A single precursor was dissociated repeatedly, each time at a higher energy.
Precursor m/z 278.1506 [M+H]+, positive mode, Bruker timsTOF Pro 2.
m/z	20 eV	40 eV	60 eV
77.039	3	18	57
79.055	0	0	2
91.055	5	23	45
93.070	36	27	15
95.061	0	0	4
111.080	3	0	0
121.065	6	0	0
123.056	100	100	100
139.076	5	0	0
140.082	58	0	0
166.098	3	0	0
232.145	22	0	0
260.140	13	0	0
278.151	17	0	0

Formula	C14H19N3O3
Smiles	Cc1n[nH]c(C(=O)NC2CC3CC(C(=O)O)CC32)c1C
